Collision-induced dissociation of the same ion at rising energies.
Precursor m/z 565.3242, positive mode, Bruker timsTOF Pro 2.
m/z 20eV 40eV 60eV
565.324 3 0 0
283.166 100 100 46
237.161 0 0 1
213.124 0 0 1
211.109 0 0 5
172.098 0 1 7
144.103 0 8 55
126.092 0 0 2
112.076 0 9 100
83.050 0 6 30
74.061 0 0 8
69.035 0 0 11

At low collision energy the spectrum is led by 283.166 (C14H23N2O4+); at high energy, 112.076 (C6H10NO+) takes over.
- What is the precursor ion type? [2M+H]+
- Fragment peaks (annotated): 283.166 C14H23N2O4+, 144.103 C7H14NO2+, 112.076 C6H10NO+, 83.050 C5H7O+, 69.035 C4H5O+
- Elemental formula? C14H22N2O4
- Top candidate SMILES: C1(=O)CC(C)CC(C(=O)N2CCOC3(CCOC3)C2)N1
- Name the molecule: (4S,6S)-6-{2,6-dioxa-9-azaspiro[4.5]decane-9-carbonyl}-4-methylpiperidin-2-one
